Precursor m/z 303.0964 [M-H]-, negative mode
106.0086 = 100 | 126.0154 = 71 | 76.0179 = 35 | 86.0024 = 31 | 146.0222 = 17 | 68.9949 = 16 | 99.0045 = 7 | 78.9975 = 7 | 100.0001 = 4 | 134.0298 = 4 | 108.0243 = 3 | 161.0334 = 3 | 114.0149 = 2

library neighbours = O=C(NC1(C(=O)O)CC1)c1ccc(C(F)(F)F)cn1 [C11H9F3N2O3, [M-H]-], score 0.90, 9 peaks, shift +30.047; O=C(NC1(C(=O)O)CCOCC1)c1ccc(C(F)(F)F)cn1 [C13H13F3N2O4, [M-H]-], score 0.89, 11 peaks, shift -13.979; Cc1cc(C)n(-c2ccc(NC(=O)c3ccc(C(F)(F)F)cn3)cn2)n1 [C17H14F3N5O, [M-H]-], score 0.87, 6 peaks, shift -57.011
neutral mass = 304.1035
formula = C13H15F3N2O3
precursor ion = C13H14F3N2O3-
smiles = CCC(C)C(NC(=O)c1ccc(C(F)(F)F)cn1)C(=O)O
name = (2S,3S)-3-methyl-2-{[5-(trifluoromethyl)pyridin-2-yl]formamido}pentanoic acid
instrument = Bruker timsTOF Pro 2
collision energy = 60 eV
ccs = 182.4
